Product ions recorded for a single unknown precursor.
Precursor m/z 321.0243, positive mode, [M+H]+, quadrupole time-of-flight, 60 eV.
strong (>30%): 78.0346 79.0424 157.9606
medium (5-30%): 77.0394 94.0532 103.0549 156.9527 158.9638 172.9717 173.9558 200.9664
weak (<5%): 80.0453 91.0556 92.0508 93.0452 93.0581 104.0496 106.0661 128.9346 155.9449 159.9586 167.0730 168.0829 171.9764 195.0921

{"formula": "C14H13BrN2O2", "name": "3-bromo-N-(2-hydroxy-1-phenylethyl)pyridine-4-carboxamide", "smiles": "O=C(NC(CO)c1ccccc1)c1ccncc1Br"}
